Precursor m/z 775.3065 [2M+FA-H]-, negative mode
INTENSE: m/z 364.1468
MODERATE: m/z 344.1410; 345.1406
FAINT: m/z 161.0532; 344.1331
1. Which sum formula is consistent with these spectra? C21H20FN3O2
2. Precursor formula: C43H41F2N6O6-
3. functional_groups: amide, benzene ring, pyrazole, aryl fluoride
4. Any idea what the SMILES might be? c1ccc(-c2n[nH]cc2C(=O)NCC2CCOC2c2ccccc2)c(F)c1
5. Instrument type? Bruker timsTOF Pro 2
6. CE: 60 eV
